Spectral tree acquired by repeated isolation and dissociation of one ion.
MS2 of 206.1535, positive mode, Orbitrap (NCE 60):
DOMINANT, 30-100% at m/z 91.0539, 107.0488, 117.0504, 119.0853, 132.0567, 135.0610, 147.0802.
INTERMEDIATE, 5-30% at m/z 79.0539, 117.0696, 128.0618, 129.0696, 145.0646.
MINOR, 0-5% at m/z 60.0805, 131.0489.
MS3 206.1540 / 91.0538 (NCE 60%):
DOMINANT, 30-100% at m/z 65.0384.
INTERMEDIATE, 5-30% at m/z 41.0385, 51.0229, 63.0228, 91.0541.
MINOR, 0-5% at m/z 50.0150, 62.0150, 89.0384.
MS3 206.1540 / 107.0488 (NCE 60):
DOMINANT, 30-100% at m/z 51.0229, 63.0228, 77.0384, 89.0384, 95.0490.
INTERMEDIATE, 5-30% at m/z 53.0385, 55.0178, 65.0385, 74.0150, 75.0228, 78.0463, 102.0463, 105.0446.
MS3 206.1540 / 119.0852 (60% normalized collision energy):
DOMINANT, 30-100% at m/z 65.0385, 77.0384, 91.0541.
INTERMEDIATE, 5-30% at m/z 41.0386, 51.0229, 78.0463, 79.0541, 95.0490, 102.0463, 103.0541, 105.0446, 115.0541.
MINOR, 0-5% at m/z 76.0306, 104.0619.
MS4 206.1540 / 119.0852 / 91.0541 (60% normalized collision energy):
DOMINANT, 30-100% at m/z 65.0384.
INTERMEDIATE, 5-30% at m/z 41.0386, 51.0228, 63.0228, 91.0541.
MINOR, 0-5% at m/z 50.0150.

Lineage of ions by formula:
C13H20NO+, minus C6H13NO gives C7H7+
C13H20NO+, minus C6H13N gives C7H7O+
C13H20NO+, minus C4H9NO gives C9H11+, minus C2H4 gives C7H7+
How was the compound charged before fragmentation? [M+H]+. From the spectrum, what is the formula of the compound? C13H19NO. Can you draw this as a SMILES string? CCCNC1CCc2c(O)cccc2C1.
